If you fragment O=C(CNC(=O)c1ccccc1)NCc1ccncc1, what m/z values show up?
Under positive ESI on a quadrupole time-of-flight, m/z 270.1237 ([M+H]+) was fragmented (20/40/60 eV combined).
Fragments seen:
large (30-100%): 105.034 [C7H5O+], 77.039 [C6H5+]
medium (5-30%): 109.077 [C6H9N2+], 270.124 [C15H16N3O2+], 162.056 [C9H8NO2+], 134.061 [C8H8NO+], 80.050 [C5H6N+], 108.069 [C6H8N2+], 107.061 [C6H7N2+]
small (0-5%): 106.066 [C7H8N+], 92.050 [C6H6N+], 119.061 [C7H7N2+], 93.058 [C6H7N+]
Collision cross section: 167.5
